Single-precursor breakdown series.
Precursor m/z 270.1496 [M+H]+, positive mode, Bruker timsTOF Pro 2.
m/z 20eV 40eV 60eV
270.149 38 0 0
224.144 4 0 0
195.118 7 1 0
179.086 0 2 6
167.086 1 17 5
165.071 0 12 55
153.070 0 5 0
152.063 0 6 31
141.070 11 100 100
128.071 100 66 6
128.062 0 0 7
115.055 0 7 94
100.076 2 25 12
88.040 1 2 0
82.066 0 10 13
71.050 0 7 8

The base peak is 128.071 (C6H10NO2+) when the collision energy is low and 141.070 (C11H9+) when it is high.
- Formula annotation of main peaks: 167.086 C13H11+; 165.071 C13H9+; 152.063 C12H8+; 141.070 C11H9+; 128.071 C6H10NO2+; 100.076 C5H10NO+; 82.066 C5H8N+
- What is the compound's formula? C17H19NO2
- Write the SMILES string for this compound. O=C(O)CN1CCCC1Cc1ccc2ccccc2c1
